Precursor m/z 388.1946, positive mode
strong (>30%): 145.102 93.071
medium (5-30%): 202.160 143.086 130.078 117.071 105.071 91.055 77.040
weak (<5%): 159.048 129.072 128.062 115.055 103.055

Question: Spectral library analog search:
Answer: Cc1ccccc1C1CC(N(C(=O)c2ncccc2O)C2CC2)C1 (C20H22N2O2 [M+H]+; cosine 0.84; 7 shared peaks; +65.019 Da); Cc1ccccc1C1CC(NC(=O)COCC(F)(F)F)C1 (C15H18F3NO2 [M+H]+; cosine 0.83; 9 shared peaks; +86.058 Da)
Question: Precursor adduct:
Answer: [M+H]+
Question: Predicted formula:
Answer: C22H29NO3S
Question: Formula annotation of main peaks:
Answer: 202.160 C14H20N+, 145.102 C11H13+, 105.071 C8H9+, 93.071 C7H9+, 91.055 C7H7+
Question: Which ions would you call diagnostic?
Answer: 91.055 = benzyl/tropylium, 77.040 = phenyl
Question: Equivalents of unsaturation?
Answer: 9
Question: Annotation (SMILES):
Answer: N(C(=O)C1CC12CCS(=O)(=O)CC2)(C1CC1)C1CC(c2ccccc2C)C1
Question: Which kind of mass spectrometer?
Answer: Bruker timsTOF Pro 2
Question: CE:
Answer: 40 eV
Question: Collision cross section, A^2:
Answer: 196.9
